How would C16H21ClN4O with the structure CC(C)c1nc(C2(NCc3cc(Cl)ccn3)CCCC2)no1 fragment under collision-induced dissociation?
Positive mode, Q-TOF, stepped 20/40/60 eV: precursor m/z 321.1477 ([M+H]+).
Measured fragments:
mz,intensity,formula
82.0658,14,C5H8N+
83.0732,6,C5H9N+
126.0110,18,C6H5ClN+
127.0184,9,
143.0376,11,C6H8ClN2+
192.0580,7,C11H11ClN+
209.0853,100,C11H14ClN2+
321.1483,6,C16H22ClN4O+
